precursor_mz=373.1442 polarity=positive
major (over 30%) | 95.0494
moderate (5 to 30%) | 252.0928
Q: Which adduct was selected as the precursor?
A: [M+H]+
Q: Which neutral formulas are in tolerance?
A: C17H20N6O2S (+0.2 ppm), C18H26Cl2N2O2 (-0.6 ppm), C12H24N2O11 (-2.9 ppm), C14H26F2N2O3S2 (+4.4 ppm); 50 CHNOPSFCl formulas within 5 ppm
Q: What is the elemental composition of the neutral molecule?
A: C17H20N6O2S
Q: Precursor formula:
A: C17H21N6O2S+
Q: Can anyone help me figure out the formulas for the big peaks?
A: 95.0494 C6H7O+
Q: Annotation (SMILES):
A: Cc1ccc(CNC(=O)c2nc(N3CCSCC3)c3cnn(C)c3n2)o1
Q: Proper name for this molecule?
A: 1-METHYL-N-[(5-METHYLFURAN-2-YL)METHYL]-4-(THIOMORPHOLIN-4-YL)-1H-PYRAZOLO[3,4-D]PYRIMIDINE-6-CARBOXAMIDE
Q: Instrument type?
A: Orbitrap ID-X
Q: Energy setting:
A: 60% (normalized)
